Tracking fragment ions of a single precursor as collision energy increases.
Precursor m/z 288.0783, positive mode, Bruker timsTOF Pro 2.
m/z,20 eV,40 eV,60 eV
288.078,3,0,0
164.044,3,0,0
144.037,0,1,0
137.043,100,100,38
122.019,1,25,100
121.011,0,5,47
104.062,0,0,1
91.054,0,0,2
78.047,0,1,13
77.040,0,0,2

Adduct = [M+H]+
Fragments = 137.043 C8H9S+, 121.011 C7H5S+
Formula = C12H12F3N3S
Smiles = CSc1ccc(CNc2nc(C(F)(F)F)c[nH]2)cc1
